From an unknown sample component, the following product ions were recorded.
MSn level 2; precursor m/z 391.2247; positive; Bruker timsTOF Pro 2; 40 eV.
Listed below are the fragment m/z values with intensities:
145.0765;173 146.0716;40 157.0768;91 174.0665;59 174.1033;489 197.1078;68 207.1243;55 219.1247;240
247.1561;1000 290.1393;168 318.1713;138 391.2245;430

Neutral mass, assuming [M+H]+: 391.2247 - 1.0073 = 390.2174 Da.
Of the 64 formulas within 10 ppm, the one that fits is C22H26N6O (+1.6 ppm, RDBE 13).
Major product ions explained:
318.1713 C19H20N5+, loss of C3H7NO
290.1393 C17H16N5+, loss of C5H11NO
247.1561 C13H19N4O+, loss of C9H8N2
219.1247 C11H15N4O+, loss of C11H12N2
174.1033 C10H12N3+, loss of C12H15N3O
157.0768 C10H9N2+, loss of C12H18N4O
145.0765 C9H9N2+, loss of C13H18N4O
Fragment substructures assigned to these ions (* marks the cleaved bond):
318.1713 *c1nc(C)c(C)c(N2CCC(Nc3ccnc4ccccc34)C2)n1
247.1561 *C1CCN(c2nc(C(=O)N(C)C)nc(C)c2C)C1
174.1033 *c1nc(C)c(C)c(N2CCC(*)C2)n1
157.0768 *C(*)Nc1ccnc2ccccc12
Final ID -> Cc1nc(C(=O)N(C)C)nc(N2CCC(Nc3ccnc4ccccc34)C2)c1C | C22H26N6O
